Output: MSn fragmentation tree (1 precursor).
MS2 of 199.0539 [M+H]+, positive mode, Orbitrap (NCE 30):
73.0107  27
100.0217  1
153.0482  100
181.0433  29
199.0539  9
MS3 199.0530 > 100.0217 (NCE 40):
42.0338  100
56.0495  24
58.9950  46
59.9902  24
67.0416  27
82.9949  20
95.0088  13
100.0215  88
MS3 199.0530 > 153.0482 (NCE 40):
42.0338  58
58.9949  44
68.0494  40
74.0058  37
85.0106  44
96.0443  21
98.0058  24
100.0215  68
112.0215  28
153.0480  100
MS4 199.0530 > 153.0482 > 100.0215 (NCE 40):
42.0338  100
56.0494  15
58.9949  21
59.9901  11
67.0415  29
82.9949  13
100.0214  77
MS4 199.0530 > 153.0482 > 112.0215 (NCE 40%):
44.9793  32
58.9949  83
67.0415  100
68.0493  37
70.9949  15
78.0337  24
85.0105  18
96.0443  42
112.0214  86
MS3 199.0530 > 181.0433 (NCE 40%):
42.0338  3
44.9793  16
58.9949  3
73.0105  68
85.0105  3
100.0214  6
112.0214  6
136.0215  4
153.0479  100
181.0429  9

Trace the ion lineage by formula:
C8H11N2O2S+ -(C4H5NO2)-> C4H6NS+
C8H11N2O2S+ -(CH2O2)-> C7H9N2S+ -(C3H3N)-> C4H6NS+
C8H11N2O2S+ -(CH2O2)-> C7H9N2S+ -(C2H3N)-> C5H6NS+
C8H11N2O2S+ -(H2O)-> C8H9N2OS+
{"formula": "C8H10N2O2S", "smiles": "c1(C(=O)O)c(C)nsc1NC1CC1"}
